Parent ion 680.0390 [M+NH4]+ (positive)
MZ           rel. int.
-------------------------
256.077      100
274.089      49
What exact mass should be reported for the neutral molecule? 662.0063
Based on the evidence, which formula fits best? C25H14BrF11N2O2
What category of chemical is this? Anilides
Deduced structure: CN(C(=O)c1ccccc1)c1cccc(C(=O)Nc2c(Br)cc(C(F)(C(F)(F)F)C(F)(F)F)cc2C(F)(F)F)c1F
Putative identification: broflanilide
Instrument: Orbitrap ID-X
CE: NCE 20%
